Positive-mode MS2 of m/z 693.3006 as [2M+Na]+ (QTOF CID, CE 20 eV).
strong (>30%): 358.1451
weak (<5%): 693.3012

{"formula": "C18H25NO3S"}
